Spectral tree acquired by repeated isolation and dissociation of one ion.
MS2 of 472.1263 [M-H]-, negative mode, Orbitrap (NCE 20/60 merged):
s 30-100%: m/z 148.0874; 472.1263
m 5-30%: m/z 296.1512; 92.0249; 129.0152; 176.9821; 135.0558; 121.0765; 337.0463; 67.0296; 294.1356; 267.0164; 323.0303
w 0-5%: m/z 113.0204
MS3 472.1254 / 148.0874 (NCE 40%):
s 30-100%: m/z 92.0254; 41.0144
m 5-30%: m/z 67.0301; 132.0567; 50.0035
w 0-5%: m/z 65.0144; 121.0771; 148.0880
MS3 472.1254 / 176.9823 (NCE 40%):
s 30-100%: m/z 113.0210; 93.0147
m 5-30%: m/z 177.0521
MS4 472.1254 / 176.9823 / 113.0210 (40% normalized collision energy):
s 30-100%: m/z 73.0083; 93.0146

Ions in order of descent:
C22H20F2N5O3S-, minus C14H10F2N2O3S gives C8H10N3-
C22H20F2N5O3S-, minus C16H17N5O gives C6H3F2O2S-, minus O2S gives C6H3F2-
formula: C22H21F2N5O3S
smiles: Nc1nccc(C2CCCN(C(=O)c3cccc(NS(=O)(=O)c4ccc(F)c(F)c4)c3)C2)n1
